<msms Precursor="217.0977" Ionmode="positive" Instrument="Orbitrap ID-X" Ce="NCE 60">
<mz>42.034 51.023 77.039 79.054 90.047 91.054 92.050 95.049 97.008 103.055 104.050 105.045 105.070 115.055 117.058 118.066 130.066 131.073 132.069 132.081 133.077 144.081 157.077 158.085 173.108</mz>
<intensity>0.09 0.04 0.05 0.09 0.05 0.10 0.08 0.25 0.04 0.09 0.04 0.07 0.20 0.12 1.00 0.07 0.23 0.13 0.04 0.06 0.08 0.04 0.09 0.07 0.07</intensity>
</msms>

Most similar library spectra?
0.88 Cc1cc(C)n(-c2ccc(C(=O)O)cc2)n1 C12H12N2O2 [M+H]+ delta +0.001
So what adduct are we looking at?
[M+H]+
Possible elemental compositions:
C7H15F3N2S (-1.8 ppm), C12H12N2O2 (+2.5 ppm), C9H13FN2O3 (-2.8 ppm)
Neutral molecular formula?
C12H12N2O2
Characteristic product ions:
77.039 = phenyl
Which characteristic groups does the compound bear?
carboxylic acid; benzene ring; pyrazole
Tentative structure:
c1ccccc1-n1nc(C)c(C(=O)O)c1C
